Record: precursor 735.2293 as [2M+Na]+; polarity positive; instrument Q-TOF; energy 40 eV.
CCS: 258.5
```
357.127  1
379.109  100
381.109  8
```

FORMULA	C19H20N2O3S
